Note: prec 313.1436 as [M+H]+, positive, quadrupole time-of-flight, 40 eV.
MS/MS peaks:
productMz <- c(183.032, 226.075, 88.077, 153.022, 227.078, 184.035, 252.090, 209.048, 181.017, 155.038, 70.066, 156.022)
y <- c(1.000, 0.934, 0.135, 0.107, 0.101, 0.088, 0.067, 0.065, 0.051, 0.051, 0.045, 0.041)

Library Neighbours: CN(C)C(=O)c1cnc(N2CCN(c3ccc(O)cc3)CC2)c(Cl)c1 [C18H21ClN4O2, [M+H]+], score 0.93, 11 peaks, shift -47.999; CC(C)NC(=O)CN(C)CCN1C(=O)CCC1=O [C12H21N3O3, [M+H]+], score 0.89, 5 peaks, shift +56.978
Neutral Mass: 312.1353
Formula: C14H21ClN4O2
Precursor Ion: C14H22ClN4O2+
Fragments: 252.090 C12H15ClN3O+; 226.075 C10H13ClN3O+; 209.048 C10H10ClN2O+; 183.032 C8H8ClN2O+; 181.017 C8H6ClN2O+; 155.038 C7H8ClN2+; 153.022 C7H6ClN2+; 88.077 C4H10NO+
Smiles: CN(C)C(=O)c1cnc(N2CCN(CCO)CC2)c(Cl)c1
Name: 5-chloro-6-[4-(2-hydroxyethyl)piperazin-1-yl]-N,N-dimethylpyridine-3-carboxamide
